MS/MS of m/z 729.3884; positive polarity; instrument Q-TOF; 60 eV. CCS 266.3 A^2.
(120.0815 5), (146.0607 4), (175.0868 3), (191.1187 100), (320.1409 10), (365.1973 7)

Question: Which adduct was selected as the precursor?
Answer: [2M+H]+
Question: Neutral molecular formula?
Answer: C21H24N4O2
Question: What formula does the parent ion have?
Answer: C42H49N8O4+
Question: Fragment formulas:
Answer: 365.1973 C21H25N4O2+, 320.1409 C19H18N3O2+, 191.1187 C11H15N2O+, 175.0868 C10H11N2O+, 146.0607 C9H8NO+, 120.0815 C8H10N+
Question: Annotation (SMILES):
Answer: CCNC(=O)c1ccc(NCc2nc(-c3ccc(CC)cc3)no2)c(C)c1
